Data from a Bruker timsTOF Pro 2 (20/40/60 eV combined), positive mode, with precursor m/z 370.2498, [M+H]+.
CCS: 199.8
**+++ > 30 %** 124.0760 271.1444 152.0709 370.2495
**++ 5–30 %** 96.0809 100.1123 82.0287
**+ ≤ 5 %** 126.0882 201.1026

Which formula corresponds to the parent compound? C22H31N3O2. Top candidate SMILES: Cc1nc(C(C)C)oc1C(=O)NCC(c1ccccc1)N1CCC(C)CC1.
